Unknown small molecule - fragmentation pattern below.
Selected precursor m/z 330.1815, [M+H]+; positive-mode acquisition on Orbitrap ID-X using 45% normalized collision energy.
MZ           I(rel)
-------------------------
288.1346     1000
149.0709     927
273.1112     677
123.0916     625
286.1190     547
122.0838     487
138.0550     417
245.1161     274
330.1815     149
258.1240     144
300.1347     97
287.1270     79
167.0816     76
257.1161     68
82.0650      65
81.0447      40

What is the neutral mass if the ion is [M+H]+? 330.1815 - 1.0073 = 329.1742 Da.
Exam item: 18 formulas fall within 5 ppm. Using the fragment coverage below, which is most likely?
C18H23N3O3 +0.9 ppm, 100%
C11H23N9OS -1.2 ppm, 91%
C16H25F2N3S +1.5 ppm, 65%
Final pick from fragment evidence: C18H23N3O3, at +0.9 ppm, RDBE 9.
Breaking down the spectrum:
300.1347 C16H18N3O3+, loss of C2H6
288.1346 C15H18N3O3+, loss of propene (C3H6)
286.1190 C15H16N3O3+, loss of C3H8
273.1112 C14H15N3O3+, loss of C4H9
258.1240 C14H16N3O2+, loss of C4H8O
149.0709 C8H9N2O+, loss of C10H15NO2
138.0550 C7H8NO2+, loss of C11H16N2O
123.0916 C7H11N2+, loss of C11H13NO3
122.0838 C7H10N2+, loss of C11H14NO3
Structural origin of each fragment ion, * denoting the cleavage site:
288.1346 *Oc1cc(NC(=O)c2cnc3n2CCCC3)ccc1OC
286.1190 *Oc1cc(NC(=O)c2cnc3n2CCCC3)ccc1OC
273.1112 *c1ncc(C(=O)Nc2ccc(OC)c(OC(C)C)c2)n1*
149.0709 *C(=O)c1cnc2n1CCCC2
Confirmed: COc1ccc(NC(=O)c2cnc3n2CCCC3)cc1OC(C)C (C18H23N3O3).
